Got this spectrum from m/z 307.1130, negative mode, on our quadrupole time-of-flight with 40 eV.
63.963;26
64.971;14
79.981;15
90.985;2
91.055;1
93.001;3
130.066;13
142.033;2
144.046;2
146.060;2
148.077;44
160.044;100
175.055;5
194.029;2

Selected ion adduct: [M-H]-. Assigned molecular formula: C15H20N2O3S. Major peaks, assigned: 160.044 C6H10NO2S-, 148.077 C9H10NO-, 130.066 C9H8N-, 79.981 H2NO2S-, 64.971 HO2S-, 63.963 O2S-. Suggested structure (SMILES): CC(C)(C#N)CCS(=O)(=O)NC1c2ccccc2CC1O. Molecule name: 3-cyano-N-[(1S,2R)-2-hydroxy-2,3-dihydro-1H-inden-1-yl]-3,3-dimethylpropane-1-sulfonamide.
